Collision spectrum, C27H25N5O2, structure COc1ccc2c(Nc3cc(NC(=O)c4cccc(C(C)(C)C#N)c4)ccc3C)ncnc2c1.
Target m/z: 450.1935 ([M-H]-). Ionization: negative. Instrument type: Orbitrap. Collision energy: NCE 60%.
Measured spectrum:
236.0818 14
263.0932 8
264.0763 11
274.0603 10
275.0561 30
289.0717 27
291.0875 33
305.1029 14
393.1341 8
404.1162 17
405.1209 30
408.1564 8
416.1506 12
419.1482 26
420.1448 100
434.1605 56
